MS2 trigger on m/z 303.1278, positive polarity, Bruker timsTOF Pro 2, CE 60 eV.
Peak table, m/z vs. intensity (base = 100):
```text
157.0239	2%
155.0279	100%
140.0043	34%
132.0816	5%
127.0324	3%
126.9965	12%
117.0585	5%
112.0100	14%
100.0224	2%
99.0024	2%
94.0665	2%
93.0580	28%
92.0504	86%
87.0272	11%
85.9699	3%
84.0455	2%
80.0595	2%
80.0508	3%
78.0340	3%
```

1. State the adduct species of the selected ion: [M+H]+
2. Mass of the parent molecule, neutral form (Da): 302.1201
3. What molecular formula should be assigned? C15H18N4OS
4. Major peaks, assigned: 155.0279 C6H7N2OS+, 140.0043 C5H4N2OS+, 112.0100 C4H4N2S+, 93.0580 C6H7N+, 92.0504 C6H6N+
5. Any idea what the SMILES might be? c1ccc(CN(C(=O)Nc2ncc(CC)s2)C2CC2)nc1
6. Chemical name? 1-cyclopropyl-3-(5-ethyl-1,3-thiazol-2-yl)-1-[(pyridin-2-yl)methyl]urea
